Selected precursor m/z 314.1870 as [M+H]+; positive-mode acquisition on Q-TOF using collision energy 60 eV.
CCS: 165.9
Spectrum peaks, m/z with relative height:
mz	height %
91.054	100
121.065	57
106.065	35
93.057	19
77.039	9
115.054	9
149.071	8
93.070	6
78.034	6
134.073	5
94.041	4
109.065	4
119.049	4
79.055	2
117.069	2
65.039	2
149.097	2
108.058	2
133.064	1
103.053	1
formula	C18H23N3O2
smiles	COc1ccccc1C(C)(C)NC(=O)NCCc1cccnc1
